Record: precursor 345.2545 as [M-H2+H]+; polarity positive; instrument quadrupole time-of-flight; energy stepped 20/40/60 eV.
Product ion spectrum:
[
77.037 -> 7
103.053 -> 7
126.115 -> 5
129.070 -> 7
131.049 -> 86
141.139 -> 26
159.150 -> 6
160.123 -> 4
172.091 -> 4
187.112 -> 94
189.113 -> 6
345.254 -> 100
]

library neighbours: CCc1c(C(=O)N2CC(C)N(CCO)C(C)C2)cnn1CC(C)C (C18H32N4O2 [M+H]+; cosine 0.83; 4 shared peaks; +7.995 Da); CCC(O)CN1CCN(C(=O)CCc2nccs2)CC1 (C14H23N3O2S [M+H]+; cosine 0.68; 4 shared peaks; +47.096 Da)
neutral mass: 346.2620
formula: C21H34N2O2
precursor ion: C21H33N2O2+
fragments: 189.113 C12H15NO+, 187.112 C13H15O+, 159.150 C8H19N2O+, 141.139 C8H17N2+, 131.049 C9H7O+, 129.070 C10H9+, 103.053 C8H7+, 77.037 C6H5+
smiles: CC(O)CN1CCN(C(=O)CCc2ccc(C(C)(C)C)cc2)C(C)C1
